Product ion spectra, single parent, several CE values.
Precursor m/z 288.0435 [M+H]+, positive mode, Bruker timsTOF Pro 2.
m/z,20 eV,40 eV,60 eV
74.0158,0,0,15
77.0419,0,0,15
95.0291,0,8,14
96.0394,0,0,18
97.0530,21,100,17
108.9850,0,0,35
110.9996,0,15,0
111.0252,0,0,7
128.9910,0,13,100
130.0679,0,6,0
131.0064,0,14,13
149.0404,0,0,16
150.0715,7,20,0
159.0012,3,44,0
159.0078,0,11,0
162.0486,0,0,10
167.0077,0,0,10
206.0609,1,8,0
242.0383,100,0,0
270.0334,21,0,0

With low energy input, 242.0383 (C11H10ClFNO2+) is the prominent product ion; with high energy input, 128.9910 (C6H3ClF+) is.
Identify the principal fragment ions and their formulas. 270.0334 C12H10ClFNO3+; 242.0383 C11H10ClFNO2+; 159.0012 C7H5ClFO+; 131.0064 C6H5ClF+; 128.9910 C6H3ClF+; 110.9996 C6H4Cl+; 97.0530 C5H7NO+; 95.0291 C6H4F+
Composition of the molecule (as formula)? C12H11ClFNO4
Candidate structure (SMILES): O=C(COc1ccc(F)cc1Cl)NC1(C(=O)O)CC1
Name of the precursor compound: 1-[2-(2-chloro-4-fluorophenoxy)acetamido]cyclopropane-1-carboxylic acid
